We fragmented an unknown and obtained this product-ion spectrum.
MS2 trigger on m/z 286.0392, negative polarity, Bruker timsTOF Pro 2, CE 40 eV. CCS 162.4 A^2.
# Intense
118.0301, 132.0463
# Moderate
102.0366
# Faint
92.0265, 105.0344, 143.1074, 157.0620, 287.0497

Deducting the [M-H]- adduct from the precursor gives 286.0392 + 1.0073 = 287.0465 Da.
Even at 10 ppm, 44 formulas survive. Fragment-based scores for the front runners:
C14H10ClN3O2 +1.1 ppm, 95%
C13H10N3O3P +1.7 ppm, 97%
C12H9N5O2S -4.2 ppm, 97%
C14H10ClN3O2 and C13H10N3O3P tie on the fragments. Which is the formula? C14H10ClN3O2 (+1.1 ppm, RDBE 11).
Diagnostic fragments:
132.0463 C8H6NO-, loss of C6H3ClN2O
118.0301 C7H4NO-, loss of C7H5ClN2O
102.0366 C7H4N-, loss of C7H5ClN2O2
Substructures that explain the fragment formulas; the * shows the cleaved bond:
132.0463 *Cc1noc2ccccc12
118.0301 *c1noc2ccccc12
Verdict: O=C(Cc1noc2ccccc12)Nc1ccc(Cl)cn1 (formula C14H10ClN3O2).
